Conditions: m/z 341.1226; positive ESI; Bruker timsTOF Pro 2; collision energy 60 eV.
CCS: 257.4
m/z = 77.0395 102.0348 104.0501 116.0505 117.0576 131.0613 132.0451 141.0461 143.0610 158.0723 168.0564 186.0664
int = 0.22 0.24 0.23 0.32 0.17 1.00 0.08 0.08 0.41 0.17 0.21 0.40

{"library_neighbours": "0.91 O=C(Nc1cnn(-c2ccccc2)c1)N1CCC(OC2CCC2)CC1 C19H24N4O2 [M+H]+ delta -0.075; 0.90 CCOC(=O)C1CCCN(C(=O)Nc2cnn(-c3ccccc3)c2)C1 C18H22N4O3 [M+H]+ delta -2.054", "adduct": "[M+H]+", "formula": "C15H15F3N4O2", "precursor_ion": "C15H16F3N4O2+", "fragments": "186.0664 C10H8N3O+, 116.0505 C5H7FNO+", "rdbe": "9", "smiles": "COC1(C(F)(F)F)CN(C(=O)Nc2cnn(-c3ccccc3)c2)C1", "name": "3-methoxy-N-(1-phenyl-1H-pyrazol-4-yl)-3-(trifluoromethyl)azetidine-1-carboxamide"}
